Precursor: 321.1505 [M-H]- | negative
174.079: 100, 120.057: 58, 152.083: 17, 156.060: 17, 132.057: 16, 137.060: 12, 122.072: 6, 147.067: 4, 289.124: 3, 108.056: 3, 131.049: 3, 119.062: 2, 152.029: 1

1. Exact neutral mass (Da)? 322.1576
2. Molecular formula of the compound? C14H22N6OS
3. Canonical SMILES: CC(C)(C)c1nsc(N2CC(OC)CC2c2nc(C)n[nH]2)n1
4. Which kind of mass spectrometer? Bruker timsTOF Pro 2
5. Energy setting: 40 eV
6. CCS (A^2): 184.4
